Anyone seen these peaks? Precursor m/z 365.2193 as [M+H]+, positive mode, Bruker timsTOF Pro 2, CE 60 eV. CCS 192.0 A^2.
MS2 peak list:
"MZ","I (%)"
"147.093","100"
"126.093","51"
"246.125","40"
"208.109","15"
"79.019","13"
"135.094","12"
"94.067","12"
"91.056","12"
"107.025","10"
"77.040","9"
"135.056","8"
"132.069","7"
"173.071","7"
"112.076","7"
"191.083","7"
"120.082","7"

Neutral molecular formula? C18H28N4O4
Can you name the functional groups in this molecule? amide, tertiary amine, piperidine, pyrazole
Give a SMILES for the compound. O=C(N)c1cc2n(n1)CC1(CCN(CCOCC3CCCO3)CC1)OC2
